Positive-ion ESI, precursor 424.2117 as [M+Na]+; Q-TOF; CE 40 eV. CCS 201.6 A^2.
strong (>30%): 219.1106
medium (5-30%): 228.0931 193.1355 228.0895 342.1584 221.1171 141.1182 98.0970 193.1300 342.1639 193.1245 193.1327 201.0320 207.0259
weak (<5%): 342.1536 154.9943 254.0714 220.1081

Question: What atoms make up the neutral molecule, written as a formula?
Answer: C21H28FN5O2
Question: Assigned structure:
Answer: Cn1ccnc1C(NC(=O)NCCCN1CCCCCC1=O)c1cccc(F)c1
